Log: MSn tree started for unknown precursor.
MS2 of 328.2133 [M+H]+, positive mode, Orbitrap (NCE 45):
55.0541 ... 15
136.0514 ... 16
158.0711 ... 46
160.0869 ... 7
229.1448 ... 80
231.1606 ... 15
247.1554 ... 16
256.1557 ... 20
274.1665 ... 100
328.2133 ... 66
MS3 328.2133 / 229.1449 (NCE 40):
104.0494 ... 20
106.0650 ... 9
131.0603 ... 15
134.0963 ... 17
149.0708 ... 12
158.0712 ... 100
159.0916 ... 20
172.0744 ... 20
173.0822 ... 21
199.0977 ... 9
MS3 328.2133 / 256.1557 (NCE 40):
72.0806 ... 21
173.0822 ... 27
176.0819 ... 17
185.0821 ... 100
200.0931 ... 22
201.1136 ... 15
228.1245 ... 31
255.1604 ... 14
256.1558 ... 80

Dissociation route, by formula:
C18H26N5O+, minus C5H9NO gives C13H17N4+
C18H26N5O+, minus C4H8O gives C14H18N5+
1. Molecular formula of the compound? C18H25N5O
2. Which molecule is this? N-(CYCLOPROPYLMETHYL)-4-(DIETHYLAMINO)-5,7-DIMETHYLPYRIDO[2,3-D]PYRIMIDINE-2-CARBOXAMIDE
3. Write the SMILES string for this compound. CCN(CC)c1nc(C(=O)NCC2CC2)nc2nc(C)cc(C)c12
